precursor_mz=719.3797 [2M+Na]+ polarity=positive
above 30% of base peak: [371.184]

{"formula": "C21H24N4O", "instrument": "Bruker timsTOF Pro 2", "collision_energy": "40 eV", "ccs": "290.8"}
